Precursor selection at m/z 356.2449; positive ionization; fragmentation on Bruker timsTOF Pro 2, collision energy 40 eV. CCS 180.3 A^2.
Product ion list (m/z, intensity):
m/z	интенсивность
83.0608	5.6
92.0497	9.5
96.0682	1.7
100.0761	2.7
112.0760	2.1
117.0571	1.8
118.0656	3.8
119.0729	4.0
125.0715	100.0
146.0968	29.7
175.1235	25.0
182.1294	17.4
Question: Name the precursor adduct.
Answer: [M+H]+
Question: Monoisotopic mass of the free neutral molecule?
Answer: 355.2372
Question: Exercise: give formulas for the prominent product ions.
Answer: 182.1294 C9H16N3O+; 175.1235 C11H15N2+; 146.0968 C10H12N+; 125.0715 C6H9N2O+; 92.0497 C6H6N+
Question: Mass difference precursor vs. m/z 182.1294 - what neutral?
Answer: C11H14N2
Question: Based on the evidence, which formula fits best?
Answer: C20H29N5O
Question: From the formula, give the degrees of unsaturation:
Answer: 9
Question: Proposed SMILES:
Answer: CN1CCOC(CNC(c2cccnc2)C2CCC2)C1c1cncn1C
Question: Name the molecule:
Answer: [cyclobutyl(pyridin-3-yl)methyl]({[(2S,3S)-4-methyl-3-(1-methyl-1H-imidazol-5-yl)morpholin-2-yl]methyl})amine
